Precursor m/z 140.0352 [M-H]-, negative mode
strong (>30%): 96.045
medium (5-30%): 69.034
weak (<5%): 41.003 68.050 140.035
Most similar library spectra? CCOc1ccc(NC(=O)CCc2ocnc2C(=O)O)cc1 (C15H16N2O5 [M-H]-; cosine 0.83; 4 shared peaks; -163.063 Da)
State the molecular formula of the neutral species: C6H7NO3
MS2 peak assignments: 96.045 C5H6NO-
Identify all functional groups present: carboxylic acid
Any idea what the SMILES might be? CCc1ncoc1C(=O)O
Record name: 4-ETHYL-1,3-OXAZOLE-5-CARBOXYLIC ACID
MS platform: Orbitrap ID-X
Collision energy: 20% (normalized)
